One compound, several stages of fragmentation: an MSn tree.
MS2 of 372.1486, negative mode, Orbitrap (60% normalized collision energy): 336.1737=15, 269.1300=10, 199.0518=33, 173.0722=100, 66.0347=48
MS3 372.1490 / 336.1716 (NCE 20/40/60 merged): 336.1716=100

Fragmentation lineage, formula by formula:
C20H23ClN3O2-, minus ClH gives C20H22N3O2-
{"adduct": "[M+Cl]-", "formula": "C20H23N3O2", "smiles": "Cc1cc(=O)[nH]c2cc(NC(=O)C(CC(C)C)n3cccc3)ccc12"}
